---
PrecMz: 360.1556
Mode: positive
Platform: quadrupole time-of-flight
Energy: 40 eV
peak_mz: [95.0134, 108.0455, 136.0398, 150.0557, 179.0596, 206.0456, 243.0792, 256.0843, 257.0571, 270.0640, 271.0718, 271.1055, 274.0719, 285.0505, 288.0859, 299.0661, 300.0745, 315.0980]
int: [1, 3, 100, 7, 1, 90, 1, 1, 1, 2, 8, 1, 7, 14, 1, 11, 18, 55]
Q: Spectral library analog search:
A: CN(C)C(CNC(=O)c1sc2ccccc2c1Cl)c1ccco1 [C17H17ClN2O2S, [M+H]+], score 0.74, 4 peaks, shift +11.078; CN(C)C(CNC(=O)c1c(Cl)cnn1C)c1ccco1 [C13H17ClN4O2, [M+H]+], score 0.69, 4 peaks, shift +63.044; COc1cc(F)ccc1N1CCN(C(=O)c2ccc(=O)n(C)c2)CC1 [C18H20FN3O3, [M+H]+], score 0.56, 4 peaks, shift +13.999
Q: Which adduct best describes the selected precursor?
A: [M+H]+
Q: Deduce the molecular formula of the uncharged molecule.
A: C18H21N3O5
Q: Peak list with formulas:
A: 315.0980 C16H15N2O5+, 299.0661 C15H11N2O5+, 271.0718 C14H11N2O4+, 206.0456 C10H8NO4+, 136.0398 C7H6NO2+
Q: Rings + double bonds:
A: 10
Q: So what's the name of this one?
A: N-[2-(dimethylcarbamoyl)-4,5-dimethoxyphenyl]-6-methoxypyridine-3-carboxamide
Q: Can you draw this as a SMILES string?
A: c1cc(C(=O)Nc2cc(OC)c(OC)cc2C(=O)N(C)C)cnc1OC
